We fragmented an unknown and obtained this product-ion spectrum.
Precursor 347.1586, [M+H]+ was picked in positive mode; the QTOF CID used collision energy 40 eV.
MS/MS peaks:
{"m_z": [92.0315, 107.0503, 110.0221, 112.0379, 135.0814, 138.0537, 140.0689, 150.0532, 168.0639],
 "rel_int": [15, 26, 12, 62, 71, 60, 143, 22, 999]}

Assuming [M+H]+, subtracting the adduct gives 347.1586 - 1.0073 = 346.1513 Da for the neutral.
Mass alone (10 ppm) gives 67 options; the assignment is C16H21F3N2O3, error +2.6 ppm, RDBE 6.
Here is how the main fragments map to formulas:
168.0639 C6H9F3NO+, loss of C10H13NO2
140.0689 C5H9F3N+, loss of C11H13NO3
138.0537 C5H7F3N+, loss of C11H15NO3
112.0379 C3H5F3N+, loss of C13H17NO3
Explained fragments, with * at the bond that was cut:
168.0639 *C1COCCN1CC(F)(F)F
112.0379 *CN(*)CC(F)(F)F
The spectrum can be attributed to N-[(3-ethoxyphenyl)methyl]-4-(2,2,2-trifluoroethyl)morpholine-3-carboxamide, C16H21F3N2O3, FC(F)(F)CN1CCOCC1C(=O)NCc1cccc(OCC)c1.
